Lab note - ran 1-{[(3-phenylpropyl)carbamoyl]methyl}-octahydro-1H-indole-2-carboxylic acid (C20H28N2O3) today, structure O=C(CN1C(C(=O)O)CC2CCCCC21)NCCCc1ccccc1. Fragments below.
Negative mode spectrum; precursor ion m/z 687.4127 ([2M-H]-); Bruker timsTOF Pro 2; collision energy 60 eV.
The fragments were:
Minor (up to 5%): 164.1082 180.1030
Moderate (5 to 30%): 299.2126 325.1919
Major (over 30%): 343.2029
CCS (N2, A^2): 262.8
